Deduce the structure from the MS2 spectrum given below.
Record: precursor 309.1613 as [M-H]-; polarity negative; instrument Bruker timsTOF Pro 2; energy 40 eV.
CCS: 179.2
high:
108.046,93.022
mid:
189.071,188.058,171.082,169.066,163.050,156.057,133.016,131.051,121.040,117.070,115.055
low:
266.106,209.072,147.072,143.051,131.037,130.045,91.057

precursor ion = C19H21N2O2-
fragments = 188.058 C10H8N2O2-; 171.082 C12H11O-; 169.066 C12H9O-; 156.057 C11H8O-; 121.040 C6H5N2O-; 117.070 C9H9-; 108.046 C6H6NO-; 93.022 C5H3NO-
formula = C19H22N2O2
smiles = COc1cc(CNC(=O)C2(Cc3ccccc3)CCC2)ccn1
